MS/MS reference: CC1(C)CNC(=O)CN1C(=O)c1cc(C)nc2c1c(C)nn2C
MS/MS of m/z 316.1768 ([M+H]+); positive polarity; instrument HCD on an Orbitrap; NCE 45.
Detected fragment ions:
(55.054) 38
(72.081) 97
(160.087) 405
(161.095) 170
(162.102) 38
(188.082) 510
(217.108) 1000
(316.177) 71
